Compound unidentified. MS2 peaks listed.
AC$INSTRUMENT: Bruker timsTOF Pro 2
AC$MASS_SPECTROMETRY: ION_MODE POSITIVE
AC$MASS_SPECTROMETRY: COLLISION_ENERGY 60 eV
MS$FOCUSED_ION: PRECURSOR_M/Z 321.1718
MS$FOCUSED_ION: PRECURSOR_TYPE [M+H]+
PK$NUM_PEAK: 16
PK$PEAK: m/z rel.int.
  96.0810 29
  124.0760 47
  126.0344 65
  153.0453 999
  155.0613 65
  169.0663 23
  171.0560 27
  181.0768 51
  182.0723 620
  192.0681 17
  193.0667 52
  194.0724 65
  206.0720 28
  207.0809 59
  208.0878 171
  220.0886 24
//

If [M+H]+ is correct, the neutral compound is 321.1718 - 1.0073 = 320.1645 Da.
Candidates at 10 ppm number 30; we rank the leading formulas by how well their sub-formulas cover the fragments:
C19H20N4O +2.5 ppm, 95%
C9H18F2N10O +3.8 ppm, 88%
C12H17FN10 +7.4 ppm, 87%
C9H21FN10S -3.2 ppm, 73%
C19H20N4O accounts for the largest share of fragment intensity and is selected (+2.5 ppm, RDBE 12).
Explaining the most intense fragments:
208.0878 C13H10N3+, loss of C6H11NO
194.0724 C12H8N3+, loss of C7H13NO
182.0723 C11H8N3+, loss of C8H13NO
153.0453 C10H5N2+, loss of C9H16N2O
126.0344 C9H4N+, loss of C10H17N3O
Hit: 2-[4-(2-oxopyrrolidin-1-yl)piperidin-1-yl]quinoline-4-carbonitrile, C19H20N4O, O=C1CCCN1C1CCN(c2cc(C#N)c3ccccc3n2)CC1
